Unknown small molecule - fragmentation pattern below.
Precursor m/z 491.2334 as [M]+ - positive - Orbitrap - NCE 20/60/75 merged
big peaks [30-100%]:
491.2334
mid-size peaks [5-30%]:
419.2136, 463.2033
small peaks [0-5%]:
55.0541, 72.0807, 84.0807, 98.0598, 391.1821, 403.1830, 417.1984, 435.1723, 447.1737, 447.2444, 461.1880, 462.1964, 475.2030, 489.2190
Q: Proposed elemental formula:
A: C32H31N2O3+
Q: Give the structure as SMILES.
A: O=C(O)c1ccccc1C1=c2cc3c4c(c2Oc2c1cc1c5c2CCCN5CCC1)CCC[N+]=4CCC3
